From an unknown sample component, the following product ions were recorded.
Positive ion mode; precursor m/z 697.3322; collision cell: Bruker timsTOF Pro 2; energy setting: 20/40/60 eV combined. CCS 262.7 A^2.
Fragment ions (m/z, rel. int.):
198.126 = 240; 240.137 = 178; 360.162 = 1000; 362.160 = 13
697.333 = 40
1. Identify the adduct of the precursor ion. [2M+Na]+
2. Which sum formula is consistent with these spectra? C18H27NO3S
3. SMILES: CCCC1c2ccccc2CCN1C(=O)CS(=O)(=O)C(C)(C)C
